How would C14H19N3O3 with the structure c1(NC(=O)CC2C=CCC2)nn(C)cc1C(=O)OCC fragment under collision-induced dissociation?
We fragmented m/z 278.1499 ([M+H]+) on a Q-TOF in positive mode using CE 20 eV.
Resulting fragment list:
'124.051','82'
'142.062','4'
'166.062','9'
'170.093','100'
'232.109','33'
'278.150','5'
